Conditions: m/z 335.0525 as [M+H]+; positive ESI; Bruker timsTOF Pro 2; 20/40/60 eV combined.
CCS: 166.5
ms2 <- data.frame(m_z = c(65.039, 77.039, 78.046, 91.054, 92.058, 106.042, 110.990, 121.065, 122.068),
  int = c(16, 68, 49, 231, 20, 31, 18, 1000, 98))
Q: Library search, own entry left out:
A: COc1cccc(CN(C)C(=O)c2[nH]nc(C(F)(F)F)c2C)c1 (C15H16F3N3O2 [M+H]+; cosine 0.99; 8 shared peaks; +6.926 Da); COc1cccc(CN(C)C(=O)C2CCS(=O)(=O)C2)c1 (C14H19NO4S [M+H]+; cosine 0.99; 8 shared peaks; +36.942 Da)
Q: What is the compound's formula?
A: C15H14N2O3S2
Q: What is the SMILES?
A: COc1cccc(CS(=O)Cc2noc(-c3ccsc3)n2)c1
